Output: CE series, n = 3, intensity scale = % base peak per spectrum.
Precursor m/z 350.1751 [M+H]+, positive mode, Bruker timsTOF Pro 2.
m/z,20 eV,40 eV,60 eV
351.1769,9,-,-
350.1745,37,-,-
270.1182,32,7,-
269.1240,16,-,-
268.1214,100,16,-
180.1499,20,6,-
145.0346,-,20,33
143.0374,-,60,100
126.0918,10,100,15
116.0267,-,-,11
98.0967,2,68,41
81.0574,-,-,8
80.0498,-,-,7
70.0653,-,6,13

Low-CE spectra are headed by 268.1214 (C13H19ClN3O+); high-CE spectra are headed by 143.0374 (C6H8ClN2+).
FRAGMENTS	268.1214 C13H19ClN3O+; 180.1499 C10H18N3+; 143.0374 C6H8ClN2+; 126.0918 C7H12NO+; 98.0967 C6H12N+; 70.0653 C4H8N+
FORMULA	C17H24ClN5O
SMILES	Cc1cnn(CC2CCCCN2C(=O)Cn2nc(C)c(Cl)c2C)c1
NAME	2-(4-chloro-3,5-dimethyl-1H-pyrazol-1-yl)-1-{2-[(4-methyl-1H-pyrazol-1-yl)methyl]piperidin-1-yl}ethan-1-one
